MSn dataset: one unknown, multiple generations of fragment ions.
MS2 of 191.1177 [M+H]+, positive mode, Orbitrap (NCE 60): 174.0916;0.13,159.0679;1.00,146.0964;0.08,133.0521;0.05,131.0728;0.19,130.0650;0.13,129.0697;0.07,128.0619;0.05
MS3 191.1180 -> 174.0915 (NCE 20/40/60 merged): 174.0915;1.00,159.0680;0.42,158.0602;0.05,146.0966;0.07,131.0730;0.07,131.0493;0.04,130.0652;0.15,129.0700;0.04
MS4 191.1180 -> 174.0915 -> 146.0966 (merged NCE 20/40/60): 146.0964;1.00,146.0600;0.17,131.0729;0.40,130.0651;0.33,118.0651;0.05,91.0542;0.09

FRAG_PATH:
C11H15N2O+ -(H3N)-> C11H12NO+ -(CO)-> C10H12N+
Formula	C11H14N2O
Smiles	c12ccc(O)cc1c(CCN)c(C)[nH]2
Name	2-Methyl-5-hydroxytryptamine
